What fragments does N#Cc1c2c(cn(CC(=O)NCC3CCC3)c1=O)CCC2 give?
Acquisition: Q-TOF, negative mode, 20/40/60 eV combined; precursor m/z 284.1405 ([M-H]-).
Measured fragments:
m/z;intensidade (%);atribuição
284.1413;100;C16H18N3O2-
157.0412;64;C9H5N2O-
158.0488;19;C9H6N2O-
171.0570;12;C10H7N2O-
199.0517;6;C11H7N2O2-
102.0350;3;C7H4N-
173.0726;3;C10H9N2O-
256.1100;2;C14H14N3O2-
Collision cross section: 168.5
